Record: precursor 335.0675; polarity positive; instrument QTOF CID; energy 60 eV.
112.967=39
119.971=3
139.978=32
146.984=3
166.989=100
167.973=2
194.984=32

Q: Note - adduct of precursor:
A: [M+H]+
Q: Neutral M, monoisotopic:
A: 334.0599
Q: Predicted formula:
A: C13H13F3N2O3S
Q: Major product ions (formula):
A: 194.984 C5H2F3N2OS+, 166.989 C4H2F3N2S+
Q: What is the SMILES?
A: C#CCCCC(=O)Nc1nc(C(=O)OCC)c(C(F)(F)F)s1
